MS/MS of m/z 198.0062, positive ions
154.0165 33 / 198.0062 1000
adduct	[M+H]+
neutral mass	196.9992
candidate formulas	C6H4N3O3P (-0.5 ppm), C7H4ClN3O2 (-1.4 ppm), C5H8FNO2S2 (+4.4 ppm)
formula	C7H4ClN3O2
neutral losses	CO2 (carbon dioxide) to 154.0165
groups	carboxylic acid; imidazole; pyrimidine; aryl chloride
smiles	c12ncc(Cl)cn1c(C(=O)O)cn2
name	6-chloroimidazo[1,2-a]pyrimidine-3-carboxylic acid
instrument	Orbitrap ID-X
collision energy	NCE 20
